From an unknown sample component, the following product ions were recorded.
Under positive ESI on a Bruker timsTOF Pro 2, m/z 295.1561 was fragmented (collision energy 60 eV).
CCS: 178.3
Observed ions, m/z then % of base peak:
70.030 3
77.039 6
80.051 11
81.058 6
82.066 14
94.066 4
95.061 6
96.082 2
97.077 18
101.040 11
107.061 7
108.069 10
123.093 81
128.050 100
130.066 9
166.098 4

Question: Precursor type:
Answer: [M+H]+
Question: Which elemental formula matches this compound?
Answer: C17H18N4O
Question: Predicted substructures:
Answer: amide, benzene ring, pyridine, pyrazole
Question: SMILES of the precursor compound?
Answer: Cc1c(C(C)NC(=O)c2ccc3ccccc3n2)cnn1C
